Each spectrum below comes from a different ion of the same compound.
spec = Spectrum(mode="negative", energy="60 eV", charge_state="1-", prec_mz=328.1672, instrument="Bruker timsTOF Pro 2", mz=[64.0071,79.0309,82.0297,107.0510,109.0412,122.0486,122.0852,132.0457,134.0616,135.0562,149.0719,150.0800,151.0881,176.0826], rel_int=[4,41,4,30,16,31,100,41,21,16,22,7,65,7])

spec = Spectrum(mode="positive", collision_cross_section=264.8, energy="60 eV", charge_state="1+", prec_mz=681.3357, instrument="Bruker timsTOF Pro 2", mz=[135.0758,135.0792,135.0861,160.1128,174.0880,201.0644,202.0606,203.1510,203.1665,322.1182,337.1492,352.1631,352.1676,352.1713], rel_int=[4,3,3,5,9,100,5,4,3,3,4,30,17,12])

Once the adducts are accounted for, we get 329.1745 from 328.1672 as [M-H]-; 329.1732 from 681.3357 as [2M+Na]+.
Give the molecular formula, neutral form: C18H23N3O3. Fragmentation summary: from the [2M+Na]+ precursor, 352.1631 C18H23N3NaO3+; 201.0644 C9H10N2NaO2+. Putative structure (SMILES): COc1cc(C)ccc1CNC(=O)c1c(C)nc(C(C)C)[nH]c1=O.
